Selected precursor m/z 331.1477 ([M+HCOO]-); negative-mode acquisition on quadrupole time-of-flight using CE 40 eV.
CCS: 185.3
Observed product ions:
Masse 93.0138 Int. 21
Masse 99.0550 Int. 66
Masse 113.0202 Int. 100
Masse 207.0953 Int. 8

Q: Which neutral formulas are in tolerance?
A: C14H20F2N2O2 (+0.7 ppm), C16H24ClFO (-1.7 ppm), C7H17F3N8O (+6.1 ppm); 20 CHNOPSFCl formulas within 10 ppm
Q: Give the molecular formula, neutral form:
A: C14H20F2N2O2
Q: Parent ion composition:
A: C15H21F2N2O4-
Q: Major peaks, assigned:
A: 113.0202 C6H3F2-, 99.0550 C4H7N2O-, 93.0138 C6H2F-
Q: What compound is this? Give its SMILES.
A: CC(O)CNC(=O)NC(c1ccc(F)cc1F)C(C)C
